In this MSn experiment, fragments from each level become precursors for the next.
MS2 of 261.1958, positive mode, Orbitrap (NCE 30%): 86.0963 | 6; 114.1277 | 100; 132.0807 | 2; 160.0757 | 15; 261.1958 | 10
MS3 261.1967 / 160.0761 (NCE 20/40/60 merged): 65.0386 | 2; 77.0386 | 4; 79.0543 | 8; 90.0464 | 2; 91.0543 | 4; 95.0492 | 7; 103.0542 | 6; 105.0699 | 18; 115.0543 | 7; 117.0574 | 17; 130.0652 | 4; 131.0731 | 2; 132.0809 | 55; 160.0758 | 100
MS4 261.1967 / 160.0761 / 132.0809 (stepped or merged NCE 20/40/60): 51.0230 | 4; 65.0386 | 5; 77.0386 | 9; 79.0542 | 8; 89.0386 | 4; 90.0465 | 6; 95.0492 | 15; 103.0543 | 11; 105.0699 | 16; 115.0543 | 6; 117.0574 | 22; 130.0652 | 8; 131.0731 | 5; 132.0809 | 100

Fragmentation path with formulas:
C16H25N2O+, minus C6H15N gives C10H10NO+, minus CO gives C9H10N+
{"adduct": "[M+H]+", "formula": "C16H24N2O", "class": "Indolines", "smiles": "C1C(=O)Nc2cccc(CCN(CCC)CCC)c21", "name": "ropinirole"}
